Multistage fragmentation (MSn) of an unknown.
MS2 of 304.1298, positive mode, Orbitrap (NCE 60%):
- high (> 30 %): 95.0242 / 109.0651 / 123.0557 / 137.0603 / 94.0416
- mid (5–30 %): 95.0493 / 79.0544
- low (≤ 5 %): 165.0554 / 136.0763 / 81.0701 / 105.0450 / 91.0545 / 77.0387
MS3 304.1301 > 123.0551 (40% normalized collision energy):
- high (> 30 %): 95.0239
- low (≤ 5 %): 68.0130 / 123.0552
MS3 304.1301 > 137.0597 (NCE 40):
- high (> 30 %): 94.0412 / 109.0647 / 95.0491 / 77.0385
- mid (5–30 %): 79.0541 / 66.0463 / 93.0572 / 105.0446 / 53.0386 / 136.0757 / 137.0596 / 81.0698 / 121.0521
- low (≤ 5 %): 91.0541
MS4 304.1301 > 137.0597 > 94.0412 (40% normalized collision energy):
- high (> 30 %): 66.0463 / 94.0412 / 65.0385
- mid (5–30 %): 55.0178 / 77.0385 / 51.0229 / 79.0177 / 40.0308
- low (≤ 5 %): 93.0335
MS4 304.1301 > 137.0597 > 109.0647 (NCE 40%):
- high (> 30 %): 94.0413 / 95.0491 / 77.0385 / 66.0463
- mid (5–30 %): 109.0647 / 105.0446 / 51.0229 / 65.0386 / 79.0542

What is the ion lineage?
C15H18N3O4+ -(C9H11NO3)-> C6H7N2O+
C15H18N3O4+ -(C7H9N3O2)-> C8H9O2+ -(C2H3O)-> C6H6O+
C15H18N3O4+ -(C7H9N3O2)-> C8H9O2+ -(CO)-> C7H9O+
Q: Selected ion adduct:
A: [M+H]+
Q: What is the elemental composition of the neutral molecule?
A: C15H17N3O4
Q: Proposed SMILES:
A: CCn1cc(C(=O)NC(C(=O)O)c2ccc(OC)cc2)cn1
